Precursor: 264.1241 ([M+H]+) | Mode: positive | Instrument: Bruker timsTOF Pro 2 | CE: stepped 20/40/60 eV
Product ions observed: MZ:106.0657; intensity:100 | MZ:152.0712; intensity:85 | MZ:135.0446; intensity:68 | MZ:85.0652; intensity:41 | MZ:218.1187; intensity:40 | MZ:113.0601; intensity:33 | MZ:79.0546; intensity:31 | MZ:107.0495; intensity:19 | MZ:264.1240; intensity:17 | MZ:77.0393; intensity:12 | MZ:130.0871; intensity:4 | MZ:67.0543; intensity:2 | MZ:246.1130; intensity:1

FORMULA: C14H17NO4
GROUPS: carboxylic acid, amide, benzene ring
NAME: (2R)-2-[(oxan-3-yl)formamido]-2-phenylacetic acid
SMILES: O=C(NC(C(=O)O)c1ccccc1)C1CCCOC1
